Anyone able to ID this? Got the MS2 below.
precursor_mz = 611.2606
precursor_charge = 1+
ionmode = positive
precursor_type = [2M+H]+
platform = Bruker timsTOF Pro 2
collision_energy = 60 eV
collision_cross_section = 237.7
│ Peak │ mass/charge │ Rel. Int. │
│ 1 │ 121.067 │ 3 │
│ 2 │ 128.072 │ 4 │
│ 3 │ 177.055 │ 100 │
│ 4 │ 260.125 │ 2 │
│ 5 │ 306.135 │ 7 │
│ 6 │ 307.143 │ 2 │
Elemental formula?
C16H19NO5
Structure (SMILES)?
CC1(C(=O)O)CCN(C(=O)c2ccc3c(c2)OCCCO3)C1
